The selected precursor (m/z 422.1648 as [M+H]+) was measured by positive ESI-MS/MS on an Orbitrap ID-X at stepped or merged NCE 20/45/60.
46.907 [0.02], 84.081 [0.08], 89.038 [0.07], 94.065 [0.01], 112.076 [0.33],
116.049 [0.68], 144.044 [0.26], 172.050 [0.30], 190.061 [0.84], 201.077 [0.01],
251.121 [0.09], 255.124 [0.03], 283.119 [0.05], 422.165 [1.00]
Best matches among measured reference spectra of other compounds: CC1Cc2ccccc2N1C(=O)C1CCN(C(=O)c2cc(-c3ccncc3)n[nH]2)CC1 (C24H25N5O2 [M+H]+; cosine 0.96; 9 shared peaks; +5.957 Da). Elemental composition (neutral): C22H23N5O2S. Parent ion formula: C22H24N5O2S+. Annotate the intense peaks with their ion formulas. 172.050 C9H6N3O+, 116.049 C8H6N+, 112.076 C6H10NO+. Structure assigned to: N-[3-(METHYLSULFANYL)PHENYL]-1-[5-(PYRIDIN-4-YL)-1H-PYRAZOLE-3-CARBONYL]PIPERIDINE-4-CARBOXAMIDE. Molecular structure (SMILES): CSc1cccc(NC(=O)C2CCN(C(=O)c3cc(-c4ccncc4)n[nH]3)CC2)c1.
